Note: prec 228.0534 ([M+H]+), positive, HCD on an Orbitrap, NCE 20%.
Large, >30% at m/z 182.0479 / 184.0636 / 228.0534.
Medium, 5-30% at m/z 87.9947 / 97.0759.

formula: C9H10ClN3O2
smiles: c1(C(=O)O)nc(N2CCCC2)ncc1Cl
